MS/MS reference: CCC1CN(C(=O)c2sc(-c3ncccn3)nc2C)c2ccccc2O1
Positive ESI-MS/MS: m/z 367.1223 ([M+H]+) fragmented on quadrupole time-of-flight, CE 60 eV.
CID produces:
INTENSE: 106.041	136.010 [C6H4N2S+]	176.029 [C8H6N3S+]	177.036	204.023 [C9H6N3OS+]
MODERATE: 70.996	79.030 [C4H3N2+]	120.045 [C7H6NO+]	123.002 [C5H3N2S+]	133.053	134.060 [C8H8NO+]
FAINT: 72.004
